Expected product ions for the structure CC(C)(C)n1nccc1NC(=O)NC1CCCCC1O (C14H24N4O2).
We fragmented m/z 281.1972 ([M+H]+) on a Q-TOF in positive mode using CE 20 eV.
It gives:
84.0561 0.17 "C3H6N3+";
98.0962 0.15 "C6H12N+";
110.0371 0.03;
116.1077 0.36 "C6H14NO+";
127.0620 0.16 "C4H7N4O+";
207.1238 0.21 "C10H15N4O+";
225.1346 1.00 "C10H17N4O2+"
Ion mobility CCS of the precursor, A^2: 166.7
